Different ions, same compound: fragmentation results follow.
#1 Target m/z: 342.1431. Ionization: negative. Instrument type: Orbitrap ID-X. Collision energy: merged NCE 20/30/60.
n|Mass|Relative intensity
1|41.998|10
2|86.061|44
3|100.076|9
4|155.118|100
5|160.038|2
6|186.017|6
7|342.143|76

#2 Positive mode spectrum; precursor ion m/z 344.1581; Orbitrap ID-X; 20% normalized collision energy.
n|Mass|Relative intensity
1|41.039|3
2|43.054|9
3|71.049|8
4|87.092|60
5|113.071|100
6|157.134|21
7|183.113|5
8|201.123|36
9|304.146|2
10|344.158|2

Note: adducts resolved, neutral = 343.1504 from 342.1431 as [M-H]-, 343.1508 from 344.1581 as [M+H]+.
1. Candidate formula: C16H20F3N3O2
2. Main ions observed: from the [M-H]- precursor, 155.118 C8H15N2O-; 100.076 C5H10NO-; 86.061 C4H8NO-; 41.998 CNO-
3. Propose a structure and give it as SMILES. c1(C(F)(F)F)ccccc1NC(=O)N1CCN(C(=O)C(C)C)CC1
